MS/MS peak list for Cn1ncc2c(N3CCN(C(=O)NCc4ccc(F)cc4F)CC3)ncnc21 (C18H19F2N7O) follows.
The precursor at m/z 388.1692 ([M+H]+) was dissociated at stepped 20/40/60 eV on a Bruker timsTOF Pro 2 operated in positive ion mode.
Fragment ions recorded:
219.136:100 388.170:91[C18H20F2N7O+] 176.094:87 245.115:37[C11H13N6O+] 127.036:36 202.110:29 133.052:12
